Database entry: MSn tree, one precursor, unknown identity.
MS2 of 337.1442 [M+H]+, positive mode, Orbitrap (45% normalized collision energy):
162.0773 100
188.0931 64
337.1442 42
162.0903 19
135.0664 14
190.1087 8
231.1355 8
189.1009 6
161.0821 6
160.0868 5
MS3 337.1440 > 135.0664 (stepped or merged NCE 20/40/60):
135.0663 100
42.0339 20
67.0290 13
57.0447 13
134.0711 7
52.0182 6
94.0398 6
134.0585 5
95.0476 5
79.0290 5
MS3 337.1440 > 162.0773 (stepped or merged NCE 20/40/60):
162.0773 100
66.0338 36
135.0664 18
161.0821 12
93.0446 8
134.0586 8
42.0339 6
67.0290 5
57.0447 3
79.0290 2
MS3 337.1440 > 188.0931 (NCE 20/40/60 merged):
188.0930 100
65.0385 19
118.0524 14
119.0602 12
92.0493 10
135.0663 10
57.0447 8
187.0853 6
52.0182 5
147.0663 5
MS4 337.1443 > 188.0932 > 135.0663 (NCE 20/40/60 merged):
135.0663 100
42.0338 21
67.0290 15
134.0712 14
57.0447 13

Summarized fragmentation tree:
C14H21N6O2S+ -(C8H14N2O2S)-> C6H7N4+
C14H21N6O2S+ -(C7H13NO2S)-> C7H8N5+
C14H21N6O2S+ -(C5H11NO2S)-> C9H10N5+ -(C3H3N)-> C6H7N4+
{"formula": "C14H20N6O2S", "smiles": "CN(CC1CN(c2ccc3nnc(C)n3n2)C1)S(=O)(=O)C1CC1"}
